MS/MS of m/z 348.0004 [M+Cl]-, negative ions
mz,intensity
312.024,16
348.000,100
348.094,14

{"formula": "C13H16BrNO3", "neutral_losses": "ClH (hydrogen chloride) to 312.024", "smiles": "O=C(NCC1(O)CCOCC1)c1cccc(Br)c1", "instrument": "Orbitrap ID-X", "collision_energy": "NCE 15%"}
